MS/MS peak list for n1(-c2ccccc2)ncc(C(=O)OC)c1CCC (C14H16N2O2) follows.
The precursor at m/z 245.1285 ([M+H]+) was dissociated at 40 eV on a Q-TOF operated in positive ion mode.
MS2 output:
strong (>30%): 77.0392 [C6H5+] 91.0547 104.0498 116.0505 117.0584 130.0657 144.0811 146.0972 156.0681 [C10H8N2+] 157.0767 [C10H9N2+] 158.0838 [C10H10N2+] 159.0917 [C10H11N2+] 171.0563 [C10H7N2O+] 171.0924 [C11H11N2+] 184.0643 [C11H8N2O+] 185.0707 [C11H9N2O+] 213.1034 [C13H13N2O+] 215.0823 [C12H11N2O2+]
medium (5-30%): 143.0607 [C9H7N2+]
Ion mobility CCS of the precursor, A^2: 154.9
